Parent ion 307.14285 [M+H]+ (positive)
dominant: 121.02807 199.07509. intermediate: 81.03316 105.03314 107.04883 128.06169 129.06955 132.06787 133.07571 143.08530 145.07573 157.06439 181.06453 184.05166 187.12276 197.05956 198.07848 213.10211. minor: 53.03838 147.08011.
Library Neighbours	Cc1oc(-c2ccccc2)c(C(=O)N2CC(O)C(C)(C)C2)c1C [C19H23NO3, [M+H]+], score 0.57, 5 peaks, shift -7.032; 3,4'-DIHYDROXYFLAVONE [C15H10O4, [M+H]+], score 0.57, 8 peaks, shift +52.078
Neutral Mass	306.1368
Candidate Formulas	C9H16F2N8O2 (-2.8 ppm), C17H17F3N2 (+3.9 ppm), C19H18N2O2 (-4.1 ppm); 15 CHNOPSFCl formulas within 5 ppm
Formula	C19H18N2O2
Fragments	213.10211 C13H13N2O+; 199.07509 C13H11O2+; 187.12276 C12H15N2+; 184.05166 C12H8O2+; 132.06787 C8H8N2+; 129.06955 C10H9+; 121.02807 C7H5O2+; 105.03314 C7H5O+
Diagnostic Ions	105.03314 = benzoyl
Smiles	Nc1ccccc1NC1=C2C(=O)c3ccccc3OC2CCC1
Instrument	Orbitrap ID-X
Collision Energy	NCE 60
